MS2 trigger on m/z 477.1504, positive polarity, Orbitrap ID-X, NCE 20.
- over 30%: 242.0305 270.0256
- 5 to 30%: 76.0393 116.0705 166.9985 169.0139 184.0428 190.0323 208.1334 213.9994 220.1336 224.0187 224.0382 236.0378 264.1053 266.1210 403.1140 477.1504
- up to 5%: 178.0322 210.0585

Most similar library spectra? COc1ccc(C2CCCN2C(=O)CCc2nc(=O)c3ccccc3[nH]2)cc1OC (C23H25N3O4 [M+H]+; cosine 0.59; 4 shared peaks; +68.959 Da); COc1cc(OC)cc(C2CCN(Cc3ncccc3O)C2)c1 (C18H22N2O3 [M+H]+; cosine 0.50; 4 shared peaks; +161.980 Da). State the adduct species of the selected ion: [M+H]+. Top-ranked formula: C23H28N2O5S2. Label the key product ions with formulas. 403.1140 C20H23N2O3S2+, 270.0256 C11H12NO3S2+, 264.1053 C14H18NO2S+, 242.0305 C10H12NO2S2+, 236.0378 C11H10NO3S+, 224.0382 C10H10NO3S+, 184.0428 C8H10NO2S+, 166.9985 C8H7S2+. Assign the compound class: Carboxylic acids and derivatives / Amino acids, peptides, and analogues. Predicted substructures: carboxylic acid, ester, lactam, secondary amine, thioether, benzene ring, thiophene. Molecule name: Temocapril. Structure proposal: CCOC(=O)C(CCc1ccccc1)NC1CSC(c2cccs2)CN(CC(=O)O)C1=O.
